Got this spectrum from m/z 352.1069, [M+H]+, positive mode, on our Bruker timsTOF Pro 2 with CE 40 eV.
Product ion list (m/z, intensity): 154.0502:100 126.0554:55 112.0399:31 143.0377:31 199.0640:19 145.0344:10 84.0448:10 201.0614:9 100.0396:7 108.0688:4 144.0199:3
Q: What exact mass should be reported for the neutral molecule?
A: 351.0986
Q: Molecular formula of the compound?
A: C16H18ClN3O4
Q: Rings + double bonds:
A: 9
Q: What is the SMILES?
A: C(CN1C(=O)CCC1=O)C(=O)Nc1cc(NC(=O)CC)ccc1Cl
Q: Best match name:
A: N-(2-chloro-5-propanamidophenyl)-3-(2,5-dioxopyrrolidin-1-yl)propanamide
